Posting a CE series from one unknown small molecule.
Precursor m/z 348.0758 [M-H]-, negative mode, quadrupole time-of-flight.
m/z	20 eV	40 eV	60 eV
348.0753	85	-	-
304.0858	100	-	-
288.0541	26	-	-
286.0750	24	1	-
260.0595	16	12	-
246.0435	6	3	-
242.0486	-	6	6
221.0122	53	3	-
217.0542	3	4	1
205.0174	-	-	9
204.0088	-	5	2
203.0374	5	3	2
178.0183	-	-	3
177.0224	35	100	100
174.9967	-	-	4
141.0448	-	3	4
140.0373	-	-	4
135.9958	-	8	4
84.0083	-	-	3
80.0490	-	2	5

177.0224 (C9H6ClN2-) becomes the base peak at high energy, while 304.0858 (C15H15ClN3O2-) holds that role at low energy.
1. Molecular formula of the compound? C16H16ClN3O4
2. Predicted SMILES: O=C(O)CC1CN(C(=O)c2cc(-c3ccc(Cl)cc3)n[nH]2)CCO1
